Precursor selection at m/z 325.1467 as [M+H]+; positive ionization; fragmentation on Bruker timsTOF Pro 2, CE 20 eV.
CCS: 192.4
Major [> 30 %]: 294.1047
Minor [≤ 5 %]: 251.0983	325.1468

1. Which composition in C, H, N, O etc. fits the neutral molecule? C18H17FN4O
2. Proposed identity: 1-(4-fluorophenyl)-N-{3-[(methylamino)methyl]phenyl}-1H-pyrazole-3-carboxamide
3. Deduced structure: c1ccc(CNC)cc1NC(=O)c1ccn(-c2ccc(F)cc2)n1
